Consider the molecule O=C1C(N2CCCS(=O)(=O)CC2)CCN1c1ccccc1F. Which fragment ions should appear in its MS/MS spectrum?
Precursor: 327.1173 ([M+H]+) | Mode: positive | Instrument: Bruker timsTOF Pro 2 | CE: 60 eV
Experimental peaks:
strong (>30%): 124.0561 [C7H7FN+] 77.0385 [C6H5+]
medium (5-30%): 122.0404 [C7H5FN+] 96.0809 [C6H10N+] 178.0669 [C10H9FNO+] 176.0747 [C7H14NO2S+] 95.0293 [C6H4F+]
weak (<5%): 122.0964 [C8H12N+]
